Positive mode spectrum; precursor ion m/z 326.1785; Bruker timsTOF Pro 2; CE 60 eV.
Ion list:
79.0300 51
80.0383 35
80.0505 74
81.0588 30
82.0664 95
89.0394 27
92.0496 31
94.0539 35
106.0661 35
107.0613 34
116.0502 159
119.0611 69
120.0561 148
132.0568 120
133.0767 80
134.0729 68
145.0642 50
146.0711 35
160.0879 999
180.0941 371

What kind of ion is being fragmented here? [M+H]+
Give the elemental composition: C18H20FN5
SMILES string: CN(Cc1cccc(C#N)c1)CC1CC(F)CN1c1ccncn1
